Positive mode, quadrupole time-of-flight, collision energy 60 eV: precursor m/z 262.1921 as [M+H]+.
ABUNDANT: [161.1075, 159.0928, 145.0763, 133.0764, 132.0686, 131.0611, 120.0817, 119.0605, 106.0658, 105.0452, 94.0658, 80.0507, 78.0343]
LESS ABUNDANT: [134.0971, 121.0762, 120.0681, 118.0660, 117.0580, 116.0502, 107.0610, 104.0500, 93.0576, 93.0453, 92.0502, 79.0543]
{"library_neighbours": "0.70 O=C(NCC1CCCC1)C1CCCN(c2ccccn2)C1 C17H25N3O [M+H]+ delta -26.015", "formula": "C15H23N3O", "fragments": "159.0928 C10H11N2+, 133.0764 C8H9N2+, 119.0605 C7H7N2+, 105.0452 C6H5N2+, 78.0343 C5H4N+", "name": "4-(3-tert-butylpiperidin-1-yl)pyridine-2-carboxamide", "smiles": "CC(C)(C)C1CCCN(c2ccnc(C(N)=O)c2)C1"}
